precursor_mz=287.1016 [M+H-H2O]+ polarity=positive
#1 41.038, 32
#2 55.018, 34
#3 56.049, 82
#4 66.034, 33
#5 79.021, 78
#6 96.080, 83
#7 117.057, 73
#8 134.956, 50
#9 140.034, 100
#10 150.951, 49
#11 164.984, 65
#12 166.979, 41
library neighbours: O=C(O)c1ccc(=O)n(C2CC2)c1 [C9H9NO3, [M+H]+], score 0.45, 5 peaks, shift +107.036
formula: C15H16N2O5
fragments: 140.034 C6H6NO3+; 96.080 C6H10N+; 56.049 C3H6N+
smiles: OC(=O)c1ncoc1CCC(=O)Nc1ccc(OCC)cc1
instrument: Orbitrap ID-X
collision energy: NCE 60
